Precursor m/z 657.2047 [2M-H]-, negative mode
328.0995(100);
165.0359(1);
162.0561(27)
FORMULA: C18H16FNO4
FRAGMENTS: 328.0995 C18H15FNO4-; 162.0561 C9H8NO2-
RDBE: 11
GROUPS: carboxylic acid; amide; benzene ring; aryl fluoride
NAME: 3-[(2,3-dihydro-1-benzofuran-5-yl)formamido]-3-(4-fluorophenyl)propanoic acid
SMILES: c1cc2c(cc1C(=O)NC(CC(=O)O)c1ccc(F)cc1)CCO2
INSTRUMENT: Bruker timsTOF Pro 2
COLLISION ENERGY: stepped 20/40/60 eV
CCS: 253.8
